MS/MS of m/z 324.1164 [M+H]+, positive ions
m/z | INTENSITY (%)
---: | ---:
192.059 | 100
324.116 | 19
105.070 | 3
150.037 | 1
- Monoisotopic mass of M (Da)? 323.1092
- Molecular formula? C18H17N3OS
- Exercise: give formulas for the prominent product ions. 192.059 C9H10N3S+, 105.070 C8H9+
- Interpret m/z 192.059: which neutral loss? C9H8O
- Substructure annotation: amide, benzene ring
- Please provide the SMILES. c1(-c2ccccc2C)nnc(NC(=O)CCc2ccccc2)s1
- Instrument: Orbitrap ID-X
- Collision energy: NCE 30%
